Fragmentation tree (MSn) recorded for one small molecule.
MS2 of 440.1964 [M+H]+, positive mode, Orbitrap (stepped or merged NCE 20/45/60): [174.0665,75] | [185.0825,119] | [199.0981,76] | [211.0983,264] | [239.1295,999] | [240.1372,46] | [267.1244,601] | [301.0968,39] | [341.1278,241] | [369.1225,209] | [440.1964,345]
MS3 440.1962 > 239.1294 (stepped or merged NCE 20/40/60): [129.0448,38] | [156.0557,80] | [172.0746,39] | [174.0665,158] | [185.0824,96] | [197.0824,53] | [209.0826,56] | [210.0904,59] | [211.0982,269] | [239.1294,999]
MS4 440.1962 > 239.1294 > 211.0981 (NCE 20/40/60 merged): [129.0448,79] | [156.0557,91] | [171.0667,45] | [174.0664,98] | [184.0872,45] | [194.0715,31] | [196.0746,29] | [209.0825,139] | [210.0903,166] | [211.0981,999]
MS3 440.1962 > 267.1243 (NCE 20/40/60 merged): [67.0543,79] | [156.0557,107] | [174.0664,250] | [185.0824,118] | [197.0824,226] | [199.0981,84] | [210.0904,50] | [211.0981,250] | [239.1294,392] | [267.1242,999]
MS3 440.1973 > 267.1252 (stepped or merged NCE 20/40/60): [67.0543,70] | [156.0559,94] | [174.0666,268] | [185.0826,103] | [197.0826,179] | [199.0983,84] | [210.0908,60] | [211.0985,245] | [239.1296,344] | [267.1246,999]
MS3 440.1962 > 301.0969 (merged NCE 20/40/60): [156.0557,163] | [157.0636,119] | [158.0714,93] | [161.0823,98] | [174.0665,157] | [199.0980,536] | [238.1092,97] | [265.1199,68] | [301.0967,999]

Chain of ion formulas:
C22H27ClN7O+ -(C8H12ClN3O)-> C14H15N4+ -(C2H4)-> C12H11N4+
C22H27ClN7O+ -(C7H12ClN3)-> C15H15N4O+
C22H27ClN7O+ -(C8H13NO)-> C14H14ClN6+
1. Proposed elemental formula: C22H26ClN7O
2. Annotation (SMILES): O=C(C1CCCN(c2ccc3[nH]c(C4(n5cc(Cl)cn5)CC4)nc3n2)C1)N1CCCC1
